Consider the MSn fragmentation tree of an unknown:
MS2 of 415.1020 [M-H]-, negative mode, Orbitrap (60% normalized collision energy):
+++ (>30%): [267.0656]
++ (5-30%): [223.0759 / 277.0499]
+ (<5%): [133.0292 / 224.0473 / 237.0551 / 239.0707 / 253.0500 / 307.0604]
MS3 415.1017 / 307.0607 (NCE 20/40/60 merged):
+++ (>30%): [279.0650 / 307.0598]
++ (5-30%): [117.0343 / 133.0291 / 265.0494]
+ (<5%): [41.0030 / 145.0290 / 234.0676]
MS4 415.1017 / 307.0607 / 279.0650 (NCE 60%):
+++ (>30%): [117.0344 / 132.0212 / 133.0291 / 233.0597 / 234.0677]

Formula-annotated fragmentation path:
C21H19O9-, minus C3H8O4 gives C18H11O5-, minus CO gives C17H11O4-
Neutral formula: C21H20O9. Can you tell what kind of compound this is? Isoflavonoids / Isoflavonoid C-glycosides. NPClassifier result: Shikimates and Phenylpropanoids; Isoflavonoids. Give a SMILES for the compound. O=c1c(-c2ccc(O)cc2)coc2c(C3OC(CO)C(O)C(O)C3O)c(O)ccc12. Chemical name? Puerarin. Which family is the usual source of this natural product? Fabaceae.
